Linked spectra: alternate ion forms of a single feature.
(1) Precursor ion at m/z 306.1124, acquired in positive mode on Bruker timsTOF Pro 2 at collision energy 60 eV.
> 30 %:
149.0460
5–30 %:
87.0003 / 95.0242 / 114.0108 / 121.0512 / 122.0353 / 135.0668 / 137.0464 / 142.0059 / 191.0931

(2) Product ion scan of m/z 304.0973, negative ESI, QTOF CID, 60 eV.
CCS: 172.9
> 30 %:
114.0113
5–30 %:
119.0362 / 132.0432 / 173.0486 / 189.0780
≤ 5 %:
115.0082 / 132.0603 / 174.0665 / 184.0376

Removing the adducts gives 305.1051 from 306.1124 as [M+H]+; 305.1046 from 304.0973 as [M-H]-.
Which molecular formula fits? C14H16ClN5O. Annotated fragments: from the [M+H]+ precursor, 191.0931 C9H11N4O+; 149.0460 C6H5N4O+; 142.0059 C6H5ClNO+; 137.0464 C5H5N4O+; 122.0353 C5H4N3O+. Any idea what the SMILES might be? Cn1cc(Cl)cc1C(=O)Nc1cncnc1N1CCCC1. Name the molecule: 4-chloro-1-methyl-N-[4-(pyrrolidin-1-yl)pyrimidin-5-yl]-1H-pyrrole-2-carboxamide.
